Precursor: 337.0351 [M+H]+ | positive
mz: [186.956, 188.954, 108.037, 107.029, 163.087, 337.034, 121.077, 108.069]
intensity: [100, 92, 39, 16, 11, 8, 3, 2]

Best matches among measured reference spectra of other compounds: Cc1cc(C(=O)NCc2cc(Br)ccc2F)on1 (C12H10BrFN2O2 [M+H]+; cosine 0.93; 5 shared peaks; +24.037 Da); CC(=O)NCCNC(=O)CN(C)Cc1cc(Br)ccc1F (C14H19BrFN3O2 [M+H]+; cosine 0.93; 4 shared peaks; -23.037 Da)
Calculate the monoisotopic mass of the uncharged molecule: 336.0274
Which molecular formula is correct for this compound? C15H14BrFN2O
Formula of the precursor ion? C15H15BrFN2O+
Inferred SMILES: c1(NCc2ccc(F)cc2Br)cccc(NC(C)=O)c1
Which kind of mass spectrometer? Bruker timsTOF Pro 2
Collision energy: 20/40/60 eV combined
CCS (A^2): 166.9
